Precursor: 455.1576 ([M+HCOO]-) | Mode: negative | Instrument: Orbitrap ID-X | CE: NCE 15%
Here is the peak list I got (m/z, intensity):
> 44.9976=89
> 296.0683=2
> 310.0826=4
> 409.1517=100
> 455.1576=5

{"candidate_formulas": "C21H22N4O5 (+0.9 ppm), C11H20F2N10O5 (+1.9 ppm), C17H26F3N2O4P (+2.8 ppm); 78 CHNOPSFCl formulas within 5 ppm", "formula": "C21H22N4O5", "precursor_ion": "C22H23N4O7-", "neutral_losses": "CH2O2 (formic acid from the adduct) to 409.1517", "smiles": "C1Oc2ccc(Cn3c(=O)c4ncccc4n(CC(=O)NC(C)(C)C)c3=O)cc2O1"}
